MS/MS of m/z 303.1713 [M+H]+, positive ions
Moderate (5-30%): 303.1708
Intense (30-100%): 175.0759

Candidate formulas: C14H23FN2O4 (-0.5 ppm), C17H22N2O3 (+3.2 ppm), C15H19FN6 (-5.0 ppm), C17H22F4 (-5.8 ppm), C17H25ClF2 (+9.1 ppm); 22 CHNOPSFCl formulas within 10 ppm. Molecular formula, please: C17H22N2O3. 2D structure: COc1ccc(C(=O)N2CC(C)C(C(N)=O)C2)cc1C1CC1. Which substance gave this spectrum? (3S,4S)-1-(3-cyclopropyl-4-methoxybenzoyl)-4-methylpyrrolidine-3-carboxamide. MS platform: Bruker timsTOF Pro 2. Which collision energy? 20 eV. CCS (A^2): 175.6.
